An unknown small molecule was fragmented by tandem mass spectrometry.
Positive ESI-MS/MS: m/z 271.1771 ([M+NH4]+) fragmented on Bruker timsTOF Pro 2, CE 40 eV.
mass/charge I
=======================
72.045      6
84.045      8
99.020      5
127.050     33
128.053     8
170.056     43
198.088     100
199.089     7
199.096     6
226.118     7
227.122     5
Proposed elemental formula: C12H19N3O3. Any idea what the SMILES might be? COCC1(C(N)=O)CCCN1Cc1ncc(C)o1.
